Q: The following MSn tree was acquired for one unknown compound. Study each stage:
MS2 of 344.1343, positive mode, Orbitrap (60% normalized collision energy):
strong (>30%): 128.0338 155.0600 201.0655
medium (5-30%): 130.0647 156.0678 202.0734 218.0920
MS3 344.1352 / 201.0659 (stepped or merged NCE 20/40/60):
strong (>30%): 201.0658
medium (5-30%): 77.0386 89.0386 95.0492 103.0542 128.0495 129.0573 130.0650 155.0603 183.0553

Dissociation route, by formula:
C16H18N5O4+, minus C5H9N3O2 gives C11H9N2O2+
{"adduct": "[M+NH4]+", "formula": "C16H14N4O4", "smiles": "Cc1ocnc1C(=O)NCc1cccc(-n2ccc(C(=O)O)n2)c1"}
